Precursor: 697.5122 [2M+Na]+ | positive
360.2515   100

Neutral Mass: 337.2617
Formula: C20H35NO3
Fragments: 360.2515 C20H35NNaO3+
Instrument: Bruker timsTOF Pro 2
Collision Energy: 20 eV
Ccs: 288.7
